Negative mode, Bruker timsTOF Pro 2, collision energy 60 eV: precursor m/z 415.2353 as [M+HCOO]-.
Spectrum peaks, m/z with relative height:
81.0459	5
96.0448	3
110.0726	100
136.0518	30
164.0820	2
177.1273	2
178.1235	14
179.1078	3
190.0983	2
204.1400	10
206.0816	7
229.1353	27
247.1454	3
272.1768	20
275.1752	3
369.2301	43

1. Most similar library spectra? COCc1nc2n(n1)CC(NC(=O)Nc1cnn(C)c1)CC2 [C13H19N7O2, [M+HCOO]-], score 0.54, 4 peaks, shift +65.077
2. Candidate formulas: C21H30N4O2 (+0.6 ppm), C16H31ClN8 (+2.9 ppm), C14H27FN10O (+4.8 ppm), C16H28F2N8 (-9.2 ppm); 34 CHNOPSFCl formulas within 10 ppm
3. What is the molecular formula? C21H30N4O2
4. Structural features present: amide, pyrrolidine, imidazole
5. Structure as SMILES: O=C(NCCc1ncc[nH]1)C1CCCN1C(=O)C12CC3CC(CC(C3)C1)C2
6. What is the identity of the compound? 1-(adamantane-1-carbonyl)-N-[2-(1H-imidazol-2-yl)ethyl]pyrrolidine-2-carboxamide
